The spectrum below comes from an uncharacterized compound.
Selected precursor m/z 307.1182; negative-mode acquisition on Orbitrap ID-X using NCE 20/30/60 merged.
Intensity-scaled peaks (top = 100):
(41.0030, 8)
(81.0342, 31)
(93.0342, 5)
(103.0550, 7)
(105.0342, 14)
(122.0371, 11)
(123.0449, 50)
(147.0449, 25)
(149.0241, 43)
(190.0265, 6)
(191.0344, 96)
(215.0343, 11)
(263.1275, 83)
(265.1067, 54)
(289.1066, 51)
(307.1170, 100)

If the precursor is [M-H]-, then M = 307.1182 + 1.0073 = 308.1255 Da.
17 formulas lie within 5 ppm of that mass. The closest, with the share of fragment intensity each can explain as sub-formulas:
C14H22F2O3S -1.0 ppm, 86%
C16H20O6 -1.7 ppm, 98%
C9H17FN6O5 +3.3 ppm, 86%
Fragment-based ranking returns C16H20O6; error = -1.7 ppm, RDBE = 7.
Proposed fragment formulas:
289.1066 C16H17O5-, loss of water (H2O)
265.1067 C14H17O5-, loss of C2H2O
263.1275 C15H19O4-, loss of carbon dioxide (CO2)
Biosynthetic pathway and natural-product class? Polyketides > Macrolides
Primary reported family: Pleosporaceae
Final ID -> CC1CCCC(O)CC(=O)c2c(O)cc(O)cc2CC(=O)O1 | C16H20O6
